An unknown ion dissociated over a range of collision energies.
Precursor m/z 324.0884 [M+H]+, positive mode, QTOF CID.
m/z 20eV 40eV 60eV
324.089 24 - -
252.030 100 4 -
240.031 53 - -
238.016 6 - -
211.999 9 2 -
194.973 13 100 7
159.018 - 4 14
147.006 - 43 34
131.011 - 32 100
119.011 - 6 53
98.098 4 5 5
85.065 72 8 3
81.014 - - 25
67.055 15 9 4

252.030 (C9H9F3NO2S+) dominates at low energy and 131.011 (C6H2F3+) at high energy.
For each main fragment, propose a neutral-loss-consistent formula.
252.030 C9H9F3NO2S+, 240.031 C8H9F3NO2S+, 194.973 C6H2F3O2S+, 131.011 C6H2F3+, 85.065 C5H9O+, 67.055 C5H7+
Molecular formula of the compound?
C13H16F3NO3S
Resolved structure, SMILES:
CCN(CC1CCOC1)S(=O)(=O)c1cc(F)c(F)cc1F
